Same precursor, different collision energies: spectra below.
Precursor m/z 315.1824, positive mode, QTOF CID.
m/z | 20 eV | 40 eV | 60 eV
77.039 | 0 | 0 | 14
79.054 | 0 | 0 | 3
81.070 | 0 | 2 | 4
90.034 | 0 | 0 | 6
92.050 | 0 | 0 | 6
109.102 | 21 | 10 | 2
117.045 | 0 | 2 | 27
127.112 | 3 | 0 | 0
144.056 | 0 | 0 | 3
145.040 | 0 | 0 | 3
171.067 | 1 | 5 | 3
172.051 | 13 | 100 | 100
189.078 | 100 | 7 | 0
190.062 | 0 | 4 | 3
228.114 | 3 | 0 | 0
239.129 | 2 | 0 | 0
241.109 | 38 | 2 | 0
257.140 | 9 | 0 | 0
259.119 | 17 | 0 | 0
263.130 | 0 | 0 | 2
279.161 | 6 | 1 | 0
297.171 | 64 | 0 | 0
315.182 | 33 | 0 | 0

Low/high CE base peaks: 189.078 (C9H9N4O+) / 172.051 (C9H6N3O+).
- Which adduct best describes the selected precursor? [M+H]+
- Assign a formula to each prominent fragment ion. 297.171 C17H21N4O+; 259.119 C13H15N4O2+; 241.109 C13H13N4O+; 189.078 C9H9N4O+; 172.051 C9H6N3O+; 109.102 C8H13+; 77.039 C6H5+
- Which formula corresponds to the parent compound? C17H22N4O2
- 2D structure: CC1(C)CC(NC(=O)c2ncn(-c3ccccc3)n2)C(C)(C)O1
